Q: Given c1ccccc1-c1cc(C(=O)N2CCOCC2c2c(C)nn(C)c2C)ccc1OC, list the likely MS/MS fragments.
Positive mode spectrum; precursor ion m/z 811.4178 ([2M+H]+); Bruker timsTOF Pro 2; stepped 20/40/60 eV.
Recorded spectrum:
211.076 29% (C14H11O2+); 254.118 5% (C16H16NO2+); 306.218 9%; 406.213 100% (C24H28N3O3+)
